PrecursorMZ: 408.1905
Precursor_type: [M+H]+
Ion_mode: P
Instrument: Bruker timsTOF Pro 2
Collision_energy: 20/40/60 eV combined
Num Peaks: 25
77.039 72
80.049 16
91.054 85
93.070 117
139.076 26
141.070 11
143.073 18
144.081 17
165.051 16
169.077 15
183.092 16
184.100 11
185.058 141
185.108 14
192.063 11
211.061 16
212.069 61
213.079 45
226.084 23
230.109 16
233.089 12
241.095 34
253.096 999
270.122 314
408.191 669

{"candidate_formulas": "C13H26ClF4N7O (+2.1 ppm), C17H30ClN3O6 (+2.2 ppm), C21H24F3N3O2 (+2.9 ppm), C16H22F5N7 (-6.0 ppm), C21H22FN7O (-9.2 ppm); 109 CHNOPSFCl formulas within 10 ppm", "formula": "C21H24F3N3O2", "fragments": "270.122 C13H15F3N3+; 253.096 C13H12F3N2+; 93.070 C7H9+; 91.054 C7H7+; 77.039 C6H5+", "diagnostic_ions": "91.054 = benzyl/tropylium; 77.039 = phenyl", "rdbe": "10", "smiles": "Cc1cc(C)n(-c2ccc(CNC(=O)C3CC34CCOCC4)c(C(F)(F)F)c2)n1"}
